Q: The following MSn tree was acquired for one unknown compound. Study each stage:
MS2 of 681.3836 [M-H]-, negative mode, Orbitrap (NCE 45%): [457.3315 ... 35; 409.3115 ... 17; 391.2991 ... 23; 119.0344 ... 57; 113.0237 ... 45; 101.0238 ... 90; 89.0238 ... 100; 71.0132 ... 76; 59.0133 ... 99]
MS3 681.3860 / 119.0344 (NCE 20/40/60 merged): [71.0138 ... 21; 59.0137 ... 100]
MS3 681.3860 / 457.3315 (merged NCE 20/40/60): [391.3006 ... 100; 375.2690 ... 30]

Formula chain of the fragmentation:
C36H57O12-, minus C32H50O8 gives C4H7O4-
C36H57O12-, minus C7H12O8 gives C29H45O4-
Q: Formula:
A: C36H58O12
Q: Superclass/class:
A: Lipids and lipid-like molecules > Steroids and steroid derivatives
Q: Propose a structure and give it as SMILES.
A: C1(O)C(CO)OC(OC2C(O)CC3(C)C(CCC4(C)C3CC=C3C5CC(C)(C)CCC5(C(=O)O)C(O)CC34C)C2(CO)CO)C(O)C1O
